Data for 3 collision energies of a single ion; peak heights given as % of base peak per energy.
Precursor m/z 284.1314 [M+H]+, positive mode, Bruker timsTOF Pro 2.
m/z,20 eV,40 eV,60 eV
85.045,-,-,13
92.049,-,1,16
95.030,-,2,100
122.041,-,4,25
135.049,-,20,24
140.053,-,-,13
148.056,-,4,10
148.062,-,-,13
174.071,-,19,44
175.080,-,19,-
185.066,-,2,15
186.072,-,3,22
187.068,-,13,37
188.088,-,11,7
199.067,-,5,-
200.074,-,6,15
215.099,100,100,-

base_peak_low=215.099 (C13H12FN2+); base_peak_high=95.030 (C6H4F+)
1. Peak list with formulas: 215.099 C13H12FN2+, 200.074 C12H9FN2+, 187.068 C11H8FN2+, 186.072 C12H9FN+, 148.062 C6H6N5+, 95.030 C6H4F+, 92.049 C6H6N+
2. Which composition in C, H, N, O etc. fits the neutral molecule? C15H14FN5
3. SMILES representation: c1cc(F)ccc1-n1nc(Cn2ccnn2)c2c1CCC2
